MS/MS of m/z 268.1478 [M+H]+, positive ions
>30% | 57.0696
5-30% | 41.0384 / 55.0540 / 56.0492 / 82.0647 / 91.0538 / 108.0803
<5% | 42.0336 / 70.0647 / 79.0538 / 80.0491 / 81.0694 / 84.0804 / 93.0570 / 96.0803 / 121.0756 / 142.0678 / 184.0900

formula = C13H21N3OS
smiles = CC(C)(C)C(=O)Nc1ncc(C2CCNCC2)s1
instrument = Orbitrap ID-X
collision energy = NCE 60%
